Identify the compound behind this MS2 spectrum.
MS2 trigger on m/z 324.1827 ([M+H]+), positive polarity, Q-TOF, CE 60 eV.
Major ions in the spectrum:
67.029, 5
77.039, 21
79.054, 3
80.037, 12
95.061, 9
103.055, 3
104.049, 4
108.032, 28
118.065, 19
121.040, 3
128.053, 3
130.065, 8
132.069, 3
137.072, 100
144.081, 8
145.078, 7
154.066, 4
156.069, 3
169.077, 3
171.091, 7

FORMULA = C18H21N5O
SMILES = CCCc1cc(C(=O)Nc2c(C)nn(-c3ccccc3)c2C)[nH]n1
NAME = N-(3,5-dimethyl-1-phenyl-1H-pyrazol-4-yl)-3-propyl-1H-pyrazole-5-carboxamide
